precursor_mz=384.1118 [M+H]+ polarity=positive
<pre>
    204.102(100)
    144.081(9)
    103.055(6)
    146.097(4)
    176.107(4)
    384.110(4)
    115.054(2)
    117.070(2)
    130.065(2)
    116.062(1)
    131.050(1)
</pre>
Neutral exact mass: 383.1037
Predicted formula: C20H18ClN3O3
Does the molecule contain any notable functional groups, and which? ester, methoxy, tertiary amine, benzene ring, aryl chloride
Compound: methyl 2-{[5-(4-chlorophenyl)-1,3,4-oxadiazol-2-yl]methyl}-1,2,3,4-tetrahydroisoquinoline-4-carboxylate
Structural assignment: COC(=O)C1CN(Cc2nnc(-c3ccc(Cl)cc3)o2)Cc2ccccc21
MS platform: Bruker timsTOF Pro 2
Collision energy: 20/40/60 eV combined
Collision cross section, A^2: 194.2
